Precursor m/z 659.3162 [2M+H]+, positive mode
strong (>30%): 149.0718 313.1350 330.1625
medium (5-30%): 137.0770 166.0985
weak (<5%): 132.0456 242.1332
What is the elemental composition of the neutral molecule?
C18H20FN3O2
Structural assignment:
CC(C)(C(=O)NCc1cccc(NC(N)=O)c1)c1ccccc1F
Instrument:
Bruker timsTOF Pro 2
Energy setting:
40 eV
CCS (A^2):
251.8
